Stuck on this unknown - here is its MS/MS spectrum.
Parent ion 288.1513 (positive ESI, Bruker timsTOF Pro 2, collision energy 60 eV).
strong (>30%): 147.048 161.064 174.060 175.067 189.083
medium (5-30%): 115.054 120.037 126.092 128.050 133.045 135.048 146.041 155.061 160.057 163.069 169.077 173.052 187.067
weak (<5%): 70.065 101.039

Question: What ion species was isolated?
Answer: [M+H]+
Question: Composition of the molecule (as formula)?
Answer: C16H18FN3O
Question: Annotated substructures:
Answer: amide; aniline nitrogen; benzene ring; pyridine; piperazine; aryl fluoride
Question: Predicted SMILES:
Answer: CCC(=O)N1CCN(c2ccnc3cc(F)ccc23)CC1
